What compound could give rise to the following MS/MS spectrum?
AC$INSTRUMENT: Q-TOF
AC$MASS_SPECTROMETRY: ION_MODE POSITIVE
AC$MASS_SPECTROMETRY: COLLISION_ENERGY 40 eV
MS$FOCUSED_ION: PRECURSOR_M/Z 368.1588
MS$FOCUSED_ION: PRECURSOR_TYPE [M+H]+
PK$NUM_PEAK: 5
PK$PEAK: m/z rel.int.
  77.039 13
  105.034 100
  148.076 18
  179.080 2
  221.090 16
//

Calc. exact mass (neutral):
367.1508
Major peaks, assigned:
221.090 C9H12F3N2O+; 148.076 C9H10NO+
Looking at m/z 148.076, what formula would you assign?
C9H10NO+
Which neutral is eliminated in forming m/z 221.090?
C9H9NO
Proposed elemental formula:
C18H20F3N3O2
Total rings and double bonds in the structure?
9
Annotated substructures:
amide; benzene ring; morpholine; pyrazole; trifluoromethyl
Resolved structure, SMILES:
Cc1nn(CC(F)(F)F)c(C)c1C1COCCN1C(=O)c1ccccc1
